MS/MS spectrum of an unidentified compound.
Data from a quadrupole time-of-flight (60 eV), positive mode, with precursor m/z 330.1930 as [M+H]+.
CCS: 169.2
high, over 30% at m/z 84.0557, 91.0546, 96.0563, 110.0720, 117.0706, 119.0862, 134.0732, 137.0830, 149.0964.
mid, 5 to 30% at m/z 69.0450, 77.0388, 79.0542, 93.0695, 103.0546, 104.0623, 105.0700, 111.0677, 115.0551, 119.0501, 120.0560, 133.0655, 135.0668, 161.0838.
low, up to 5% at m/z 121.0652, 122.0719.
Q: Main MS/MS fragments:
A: 137.0830 C6H9N4+; 119.0862 C9H11+; 117.0706 C9H9+; 96.0563 C4H6N3+; 91.0546 C7H7+
Q: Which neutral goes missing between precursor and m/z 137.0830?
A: C11H15NO2
Q: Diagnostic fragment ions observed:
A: 91.0546 = benzyl/tropylium
Q: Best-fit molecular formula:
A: C17H23N5O2
Q: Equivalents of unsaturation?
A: 9
Q: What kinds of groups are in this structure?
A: amide, methoxy, secondary amine, benzene ring
Q: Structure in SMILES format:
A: COc1cc(CCNC(=O)C2Cn3c(C)nnc3CN2)ccc1C
